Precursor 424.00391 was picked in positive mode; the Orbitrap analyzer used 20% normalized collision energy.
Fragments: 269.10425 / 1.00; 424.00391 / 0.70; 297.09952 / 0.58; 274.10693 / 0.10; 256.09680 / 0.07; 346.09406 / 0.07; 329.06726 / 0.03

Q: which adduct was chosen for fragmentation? [M+H]+. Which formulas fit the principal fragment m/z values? 297.09952 C17H15NO4+; 269.10425 C16H15NO3+; 256.09680 C15H14NO3+. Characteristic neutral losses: I (an iodine radical) to 297.09952. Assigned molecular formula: C17H14INO4. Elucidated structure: CC(C)c1cc2oc(=O)c(I)c(O)c2c(=O)n1-c1ccccc1. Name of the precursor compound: 4-hydroxy-3-iodo-7-isopropyl-6-phenyl-2H-pyrano[3,2-c]pyridine-2,5(6H)-dione.
